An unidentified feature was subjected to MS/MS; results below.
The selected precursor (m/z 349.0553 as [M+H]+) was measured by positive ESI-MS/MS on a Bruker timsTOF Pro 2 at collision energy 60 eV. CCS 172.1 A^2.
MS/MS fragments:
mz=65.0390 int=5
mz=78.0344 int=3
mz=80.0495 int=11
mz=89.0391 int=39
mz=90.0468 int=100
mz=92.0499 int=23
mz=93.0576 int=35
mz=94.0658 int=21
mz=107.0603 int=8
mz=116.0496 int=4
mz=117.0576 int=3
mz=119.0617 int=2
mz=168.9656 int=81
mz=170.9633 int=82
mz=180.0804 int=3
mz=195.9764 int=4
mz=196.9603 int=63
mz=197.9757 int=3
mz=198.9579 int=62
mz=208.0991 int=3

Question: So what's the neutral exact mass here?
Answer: 348.0473
Question: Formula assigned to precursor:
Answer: C16H18BrN2O2+
Question: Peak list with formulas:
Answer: 196.9603 C8H6BrO+, 168.9656 C7H6Br+, 94.0658 C6H8N+, 93.0576 C6H7N+, 92.0499 C6H6N+, 90.0468 C7H6+, 89.0391 C7H5+, 80.0495 C5H6N+
Question: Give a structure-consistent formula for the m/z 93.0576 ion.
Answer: C6H7N+
Question: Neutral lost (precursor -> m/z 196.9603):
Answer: C8H12N2O
Question: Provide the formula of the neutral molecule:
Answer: C16H17BrN2O2
Question: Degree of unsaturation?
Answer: 9
Question: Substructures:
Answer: amide, alcohol, benzene ring, pyridine, aryl bromide
Question: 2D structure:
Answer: Cc1ccc(C(=O)N(CCO)Cc2cccnc2)c(Br)c1
